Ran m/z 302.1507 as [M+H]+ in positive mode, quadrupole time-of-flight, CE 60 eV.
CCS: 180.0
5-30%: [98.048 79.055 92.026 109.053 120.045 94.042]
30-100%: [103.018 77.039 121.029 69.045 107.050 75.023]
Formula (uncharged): C16H19N3O3. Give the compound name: N-cyclopentyl-4-[(3-methyl-1,2,4-oxadiazol-5-yl)methoxy]benzamide. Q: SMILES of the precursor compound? Cc1noc(COc2ccc(C(=O)NC3CCCC3)cc2)n1.
